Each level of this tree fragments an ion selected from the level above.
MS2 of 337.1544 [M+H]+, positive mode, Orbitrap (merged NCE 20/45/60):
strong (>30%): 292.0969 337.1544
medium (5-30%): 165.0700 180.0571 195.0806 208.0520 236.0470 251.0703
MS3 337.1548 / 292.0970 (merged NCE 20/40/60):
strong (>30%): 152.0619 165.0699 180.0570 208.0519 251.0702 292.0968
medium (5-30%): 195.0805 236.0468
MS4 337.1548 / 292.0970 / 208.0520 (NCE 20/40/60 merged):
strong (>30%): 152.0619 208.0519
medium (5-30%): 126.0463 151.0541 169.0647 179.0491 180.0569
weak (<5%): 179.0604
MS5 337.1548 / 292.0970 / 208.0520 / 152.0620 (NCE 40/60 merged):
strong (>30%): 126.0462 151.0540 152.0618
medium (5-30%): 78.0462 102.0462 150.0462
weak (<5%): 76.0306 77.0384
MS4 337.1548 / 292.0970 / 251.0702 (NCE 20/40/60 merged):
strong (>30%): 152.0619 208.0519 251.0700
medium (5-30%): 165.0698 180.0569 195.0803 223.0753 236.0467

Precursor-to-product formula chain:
C20H21N2O3+, minus C2H7N gives C18H14NO3+, minus C4H6NO gives C14H8O2+, minus C2O2 gives C12H8+
C20H21N2O3+, minus C2H7N gives C18H14NO3+, minus C2H3N gives C16H11O3+
{"formula": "C20H20N2O3", "smiles": "COc1ccc2occ(C(=O)c3ccc(N=C(C)N(C)C)cc3)c2c1"}
